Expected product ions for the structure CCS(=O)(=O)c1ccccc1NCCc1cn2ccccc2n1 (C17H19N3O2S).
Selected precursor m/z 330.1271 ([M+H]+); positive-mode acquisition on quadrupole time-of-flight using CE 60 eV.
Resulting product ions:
{78.035, 66}
{80.050, 21}
{92.050, 16}
{105.045, 14}
{109.011, 18}
{119.037, 14}
{124.022, 22}
{131.061, 40}
{132.069, 100}
{133.077, 78}
{134.007, 12}
{145.077, 86}
